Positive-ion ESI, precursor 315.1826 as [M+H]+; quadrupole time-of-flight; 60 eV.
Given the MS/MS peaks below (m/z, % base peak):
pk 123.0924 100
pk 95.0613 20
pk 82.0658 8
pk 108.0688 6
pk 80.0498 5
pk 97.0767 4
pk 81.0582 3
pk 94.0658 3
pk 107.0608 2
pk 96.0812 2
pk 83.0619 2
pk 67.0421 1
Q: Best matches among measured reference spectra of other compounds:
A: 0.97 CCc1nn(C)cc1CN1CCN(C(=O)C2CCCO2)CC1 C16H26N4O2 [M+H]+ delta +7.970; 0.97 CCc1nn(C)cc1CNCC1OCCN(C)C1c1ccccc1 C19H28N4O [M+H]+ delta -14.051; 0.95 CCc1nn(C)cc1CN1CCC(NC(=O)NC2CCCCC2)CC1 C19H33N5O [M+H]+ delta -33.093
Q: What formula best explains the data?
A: C17H22N4O2
Q: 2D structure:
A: CCc1nn(C)cc1CNc1nc2cc(CCOC)ccc2o1
